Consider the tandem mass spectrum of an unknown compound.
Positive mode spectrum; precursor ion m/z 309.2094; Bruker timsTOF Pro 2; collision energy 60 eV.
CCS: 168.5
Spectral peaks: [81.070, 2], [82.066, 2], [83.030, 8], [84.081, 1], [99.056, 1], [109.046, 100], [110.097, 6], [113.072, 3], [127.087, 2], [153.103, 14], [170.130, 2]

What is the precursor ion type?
[M+H]+
Give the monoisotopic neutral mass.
308.2012
Parent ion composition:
C16H26FN4O+
Can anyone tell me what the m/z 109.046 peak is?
C7H6F+
Which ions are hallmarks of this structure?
109.046 = fluorobenzyl
Elemental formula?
C16H25FN4O
What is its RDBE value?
6
Structure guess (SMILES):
CN(CCN1CCC(NC(N)=O)CC1)Cc1ccc(F)cc1
